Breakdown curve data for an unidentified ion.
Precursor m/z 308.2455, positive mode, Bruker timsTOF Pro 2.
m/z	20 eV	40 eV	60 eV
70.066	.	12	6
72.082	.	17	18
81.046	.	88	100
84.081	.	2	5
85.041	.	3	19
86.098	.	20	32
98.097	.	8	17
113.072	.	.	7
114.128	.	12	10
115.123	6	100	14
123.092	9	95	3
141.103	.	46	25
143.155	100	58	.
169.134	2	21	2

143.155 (C8H19N2+) dominates at low energy and 81.046 (C4H5N2+) at high energy.
Fragmented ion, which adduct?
[M+H]+
Dominant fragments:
169.134 C9H17N2O+, 143.155 C8H19N2+, 141.103 C7H13N2O+, 123.092 C7H11N2+, 115.123 C6H15N2+, 114.128 C7H16N+, 98.097 C6H12N+, 86.098 C5H12N+
What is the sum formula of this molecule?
C16H29N5O
Proposed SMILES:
CCN(CC)C1CCN(C(=O)NCc2ccn(C(C)C)n2)C1
Proposed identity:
3-(diethylamino)-N-{[1-(propan-2-yl)-1H-pyrazol-3-yl]methyl}pyrrolidine-1-carboxamide
